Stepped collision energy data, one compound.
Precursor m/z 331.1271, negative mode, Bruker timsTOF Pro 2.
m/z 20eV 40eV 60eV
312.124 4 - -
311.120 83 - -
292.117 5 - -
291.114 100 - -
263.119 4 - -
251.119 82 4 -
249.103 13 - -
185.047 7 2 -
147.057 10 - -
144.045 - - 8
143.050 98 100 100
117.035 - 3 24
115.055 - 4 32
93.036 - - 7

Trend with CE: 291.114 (C18H15N2O2-) dominant early, 143.050 (C10H7O-) dominant late.
ADDUCT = [M-H]-
FRAGMENTS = 311.120 C18H16FN2O2-, 291.114 C18H15N2O2-, 251.119 C16H15N2O-, 249.103 C16H13N2O-, 147.057 C8H7N2O-, 143.050 C10H7O-, 117.035 C8H5O-, 115.055 C9H7-
FORMULA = C18H18F2N2O2
NAME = rac-(2R,3R)-2-(difluoromethyl)-N-[(4-methylpyridin-2-yl)methyl]-3,4-dihydro-2H-1-benzopyran-3-carboxamide
SMILES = Cc1ccnc(CNC(=O)C2Cc3ccccc3OC2C(F)F)c1
